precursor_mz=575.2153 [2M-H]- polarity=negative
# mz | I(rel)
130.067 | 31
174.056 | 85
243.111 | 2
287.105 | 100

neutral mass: 288.1110
formula: C15H16N2O4
name: 4-(1-methyl-1H-indole-3-carbonyl)morpholine-3-carboxylic acid
smiles: Cn1cc(C(=O)N2CCOCC2C(=O)O)c2ccccc21
instrument: Bruker timsTOF Pro 2
collision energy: stepped 20/40/60 eV
ccs: 225.1
